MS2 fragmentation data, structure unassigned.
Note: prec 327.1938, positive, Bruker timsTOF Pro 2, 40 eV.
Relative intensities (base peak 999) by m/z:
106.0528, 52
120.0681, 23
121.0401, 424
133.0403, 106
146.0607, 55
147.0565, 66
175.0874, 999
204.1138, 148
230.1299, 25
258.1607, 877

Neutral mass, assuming [M+H]+: 327.1938 - 1.0073 = 326.1865 Da.
The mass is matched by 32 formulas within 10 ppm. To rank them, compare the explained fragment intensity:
C14H23FN6O2 -0.4 ppm, 100%
C9H24ClFN10 +2.2 ppm, 100%
C17H22N6O +3.1 ppm, 100%
Coverage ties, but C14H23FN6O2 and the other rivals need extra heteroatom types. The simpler C17H22N6O is right (+3.1 ppm; RDBE 10).
Given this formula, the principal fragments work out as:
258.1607 C15H20N3O+, loss of C2H3N3
204.1138 C11H14N3O+, loss of C6H9N3
175.0874 C10H11N2O+, loss of C7H12N4
147.0565 C8H7N2O+, loss of C9H16N4
146.0607 C9H8NO+, loss of C8H15N5
133.0403 C7H5N2O+, loss of C10H18N4
121.0401 C6H5N2O+, loss of C11H18N4
Cleaved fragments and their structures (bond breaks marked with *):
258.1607 *CC1CCCN1C(=O)c1ccc(NCC2CC2)nc1
175.0874 *C(=O)c1ccc(NCC2CC2)nc1
133.0403 *CNc1ccc(C(*)=O)cn1
121.0401 *Nc1ccc(C(*)=O)cn1
The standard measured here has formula C17H22N6O and structure O=C(c1ccc(NCC2CC2)nc1)N1CCCC1Cn1ccnn1.
